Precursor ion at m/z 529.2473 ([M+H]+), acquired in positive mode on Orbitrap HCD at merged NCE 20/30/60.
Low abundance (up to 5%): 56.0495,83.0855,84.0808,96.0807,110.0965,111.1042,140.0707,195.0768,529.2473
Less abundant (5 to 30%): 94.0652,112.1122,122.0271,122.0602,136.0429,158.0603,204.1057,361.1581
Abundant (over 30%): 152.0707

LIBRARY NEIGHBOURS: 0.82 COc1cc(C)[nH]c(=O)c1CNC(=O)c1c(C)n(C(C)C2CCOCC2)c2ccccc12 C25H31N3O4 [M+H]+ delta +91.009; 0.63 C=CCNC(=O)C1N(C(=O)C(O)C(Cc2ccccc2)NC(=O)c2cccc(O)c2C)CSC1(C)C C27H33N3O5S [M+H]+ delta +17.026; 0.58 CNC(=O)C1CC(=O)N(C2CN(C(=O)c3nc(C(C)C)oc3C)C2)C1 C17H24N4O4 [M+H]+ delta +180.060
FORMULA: C27H36N4O5S
FRAGMENTS: 361.1581 C19H25N2O3S+; 204.1057 C9H18NO2S+; 158.0603 C10H8NO+; 152.0707 C8H10NO2+; 112.1122 C7H14N+
CLASS: Indoles and derivatives / Indolecarboxylic acids and derivatives
GROUPS: amide; methoxy; sulfonamide; benzene ring; pyridine; indole; piperidine
SMILES: CCS(=O)(=O)N1CCC(C(C)n2c(C)c(C(=O)NCc3c(OC)cc(C)[nH]c3=O)c3ccccc32)CC1
